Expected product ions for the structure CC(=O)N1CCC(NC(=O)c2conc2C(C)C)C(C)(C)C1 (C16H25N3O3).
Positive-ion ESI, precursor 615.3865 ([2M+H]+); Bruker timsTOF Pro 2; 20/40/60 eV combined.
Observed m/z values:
strong (>30%): 308.1977
medium (5-30%): 112.1127 154.1220
CCS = 273.0
